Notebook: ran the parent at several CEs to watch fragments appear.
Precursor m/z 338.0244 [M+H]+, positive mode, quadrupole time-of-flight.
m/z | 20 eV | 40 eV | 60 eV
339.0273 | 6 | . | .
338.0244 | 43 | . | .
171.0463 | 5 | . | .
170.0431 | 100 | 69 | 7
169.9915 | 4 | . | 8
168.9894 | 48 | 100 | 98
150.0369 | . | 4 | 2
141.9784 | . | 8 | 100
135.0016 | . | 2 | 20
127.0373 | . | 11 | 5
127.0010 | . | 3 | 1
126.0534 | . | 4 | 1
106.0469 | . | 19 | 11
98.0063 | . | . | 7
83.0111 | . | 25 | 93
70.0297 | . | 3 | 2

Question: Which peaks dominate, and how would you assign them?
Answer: 135.0016 C6H3N2S+, 106.0469 C4H6F2N+, 83.0111 C2H2F3+
Question: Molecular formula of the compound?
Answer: C11H10F3N3O2S2
Question: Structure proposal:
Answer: O=C(NCCSc1ncnc2ccsc12)OCC(F)(F)F
